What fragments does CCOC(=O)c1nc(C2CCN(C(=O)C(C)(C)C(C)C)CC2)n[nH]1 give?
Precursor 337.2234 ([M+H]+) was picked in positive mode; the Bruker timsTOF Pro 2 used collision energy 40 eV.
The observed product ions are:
strong (>30%): 85.102 [C6H13+] 179.094 [C8H11N4O+]
medium (5-30%): 111.093 123.092 225.135 [C10H17N4O2+]
CCS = 181.5
